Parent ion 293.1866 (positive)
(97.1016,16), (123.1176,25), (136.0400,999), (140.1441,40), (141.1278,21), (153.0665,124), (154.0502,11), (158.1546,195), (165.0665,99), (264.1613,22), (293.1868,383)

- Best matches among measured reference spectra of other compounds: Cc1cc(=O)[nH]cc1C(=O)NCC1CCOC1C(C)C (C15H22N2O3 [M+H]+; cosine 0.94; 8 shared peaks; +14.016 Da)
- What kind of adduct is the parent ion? [M+H]+
- Formula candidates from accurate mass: C16H24N2O3 (+2.2 ppm), C15H29ClO3 (-4.1 ppm), C16H24F4 (-7.2 ppm); 13 CHNOPSFCl formulas within 10 ppm
- State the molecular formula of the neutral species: C16H24N2O3
- Can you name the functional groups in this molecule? amide; pyridine
- Proposed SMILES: Cc1cc(=O)[nH]cc1C(=O)NCC1CCOC1C(C)(C)C
- Name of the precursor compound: N-{[(2S,3R)-2-tert-butyloxolan-3-yl]methyl}-4-methyl-6-oxo-1,6-dihydropyridine-3-carboxamide
- Instrument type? Bruker timsTOF Pro 2
- CE: 20 eV
- CCS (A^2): 177.3
